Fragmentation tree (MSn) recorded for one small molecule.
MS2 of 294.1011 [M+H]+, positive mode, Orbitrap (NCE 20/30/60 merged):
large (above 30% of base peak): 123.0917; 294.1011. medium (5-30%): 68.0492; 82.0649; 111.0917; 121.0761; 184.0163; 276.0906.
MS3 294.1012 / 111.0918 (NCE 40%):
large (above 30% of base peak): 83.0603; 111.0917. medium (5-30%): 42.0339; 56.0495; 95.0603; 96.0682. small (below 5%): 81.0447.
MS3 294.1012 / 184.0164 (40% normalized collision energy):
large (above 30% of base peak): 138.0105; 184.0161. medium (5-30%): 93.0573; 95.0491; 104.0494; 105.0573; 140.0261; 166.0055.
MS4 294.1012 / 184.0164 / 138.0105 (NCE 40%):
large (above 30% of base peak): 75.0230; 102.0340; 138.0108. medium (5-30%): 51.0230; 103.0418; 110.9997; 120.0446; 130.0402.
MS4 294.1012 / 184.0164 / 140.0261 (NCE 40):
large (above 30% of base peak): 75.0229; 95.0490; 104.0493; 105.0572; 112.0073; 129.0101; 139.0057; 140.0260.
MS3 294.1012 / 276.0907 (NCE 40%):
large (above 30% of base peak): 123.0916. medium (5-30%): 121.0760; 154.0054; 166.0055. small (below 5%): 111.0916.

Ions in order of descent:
C14H17ClN3O2+, minus C8H6ClNO2 gives C6H11N2+
C14H17ClN3O2+, minus C6H10N2 gives C8H7ClNO2+, minus CH2O2 gives C7H5ClN+
C14H17ClN3O2+, minus C6H10N2 gives C8H7ClNO2+, minus CO2 gives C7H7ClN+
C14H17ClN3O2+, minus H2O gives C14H15ClN3O+
FORMULA	C14H16ClN3O2
SMILES	CCc1nn(C)cc1CNc1ccc(Cl)c(C(=O)O)c1
